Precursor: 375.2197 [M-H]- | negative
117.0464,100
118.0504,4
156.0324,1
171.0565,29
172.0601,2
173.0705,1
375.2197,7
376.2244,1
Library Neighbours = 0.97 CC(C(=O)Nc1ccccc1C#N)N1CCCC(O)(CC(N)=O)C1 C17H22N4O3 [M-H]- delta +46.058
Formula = C23H28N4O
Fragments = 171.0565 C10H7N2O-, 117.0464 C7H5N2-
Smiles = CC(C(=O)Nc1cccc(C#N)c1)N(C)Cc1ccccc1N1CCCCC1
Instrument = Bruker timsTOF Pro 2
Collision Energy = 40 eV
Ccs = 196.3
